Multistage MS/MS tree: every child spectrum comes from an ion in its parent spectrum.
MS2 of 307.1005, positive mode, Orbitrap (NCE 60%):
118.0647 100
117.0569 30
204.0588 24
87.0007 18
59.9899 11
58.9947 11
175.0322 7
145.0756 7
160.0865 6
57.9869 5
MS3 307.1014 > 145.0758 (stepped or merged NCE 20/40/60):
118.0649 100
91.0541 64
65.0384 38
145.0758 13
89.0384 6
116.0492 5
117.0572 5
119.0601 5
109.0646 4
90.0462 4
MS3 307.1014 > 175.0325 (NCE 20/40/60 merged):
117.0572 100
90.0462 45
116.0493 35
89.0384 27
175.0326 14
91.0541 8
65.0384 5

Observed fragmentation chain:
C17H15N4S+ -(C8H8N2)-> C9H7N2S+
Q: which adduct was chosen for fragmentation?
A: [M+H]+
Q: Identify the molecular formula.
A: C17H14N4S
Q: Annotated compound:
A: 2-(3-methylphenyl)-6-phenyl-7H-[1,2,4]triazolo[5,1-b][1,3,4]thiadiazine
Q: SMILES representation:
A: Cc1cccc(-c2nc3n(n2)N=C(c2ccccc2)CS3)c1
